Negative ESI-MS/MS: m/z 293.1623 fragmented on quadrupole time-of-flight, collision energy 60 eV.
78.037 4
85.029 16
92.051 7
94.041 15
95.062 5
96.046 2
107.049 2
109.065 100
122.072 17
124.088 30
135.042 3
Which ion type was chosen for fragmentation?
[M-H]-
Exact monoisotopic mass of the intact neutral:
294.1692
Formulas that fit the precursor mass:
C14H22N4O3 (+1.3 ppm), C11H23FN4O4 (-2.6 ppm), C8H23N8O2P (+4.8 ppm), C13H27ClN2O3 (-4.9 ppm), C14H22F4N2 (-7.9 ppm); 13 CHNOPSFCl formulas within 10 ppm
Give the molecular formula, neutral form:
C14H22N4O3
Key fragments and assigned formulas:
124.088 C6H10N3-, 122.072 C6H8N3-, 109.065 C7H9O-, 95.062 C5H7N2-, 94.041 C4H4N3-, 92.051 C6H6N-, 85.029 C4H5O2-, 78.037 C5H4N-
Canonical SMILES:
CCc1cc(NC(=O)N2CCOC3(CCOC3)C2)n(C)n1
